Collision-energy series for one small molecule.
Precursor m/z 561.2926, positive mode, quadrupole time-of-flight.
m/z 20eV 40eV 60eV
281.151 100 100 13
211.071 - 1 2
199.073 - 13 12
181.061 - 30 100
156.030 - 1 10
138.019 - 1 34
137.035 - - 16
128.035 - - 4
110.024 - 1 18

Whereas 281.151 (C14H21N2O4+) is the most intense fragment under gentle conditions, 181.061 (C8H9N2O3+) prevails under harsh ones.
How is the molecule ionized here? [2M+H]+. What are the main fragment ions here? 281.151 C14H21N2O4+; 199.073 C8H11N2O4+; 181.061 C8H9N2O3+; 138.019 C6H4NO3+; 137.035 C6H5N2O2+; 110.024 C5H4NO2+. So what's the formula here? C14H20N2O4. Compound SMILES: CC(C)CC1COCCN1C(=O)c1cc(O)cc(O)n1. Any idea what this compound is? 6-[3-(2-methylpropyl)morpholine-4-carbonyl]pyridine-2,4-diol.
